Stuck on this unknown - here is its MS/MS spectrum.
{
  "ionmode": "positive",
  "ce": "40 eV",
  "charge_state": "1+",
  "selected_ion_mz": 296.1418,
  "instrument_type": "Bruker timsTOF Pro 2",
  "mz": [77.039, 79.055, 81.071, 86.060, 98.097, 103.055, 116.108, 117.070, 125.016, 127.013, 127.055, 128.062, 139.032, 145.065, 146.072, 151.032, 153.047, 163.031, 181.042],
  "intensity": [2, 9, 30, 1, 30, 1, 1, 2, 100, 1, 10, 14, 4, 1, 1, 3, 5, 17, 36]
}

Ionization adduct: [M+H]+. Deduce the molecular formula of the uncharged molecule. C16H22ClNO2. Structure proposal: c1cc(CCCC(=O)NCC2CCCC2O)ccc1Cl. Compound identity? 4-(4-chlorophenyl)-N-[(2-hydroxycyclopentyl)methyl]butanamide.
